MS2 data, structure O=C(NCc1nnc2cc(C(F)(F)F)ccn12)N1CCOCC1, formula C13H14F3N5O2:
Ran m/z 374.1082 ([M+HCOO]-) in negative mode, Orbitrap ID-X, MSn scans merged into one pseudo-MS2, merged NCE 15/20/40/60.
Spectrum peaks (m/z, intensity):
44.9976  0.07 | 68.9957  0.02 | 89.0145  0.03 | 134.0223  0.10 | 159.0174  0.19 | 186.0283  1.00 | 241.0344  0.50 | 328.1022  0.87
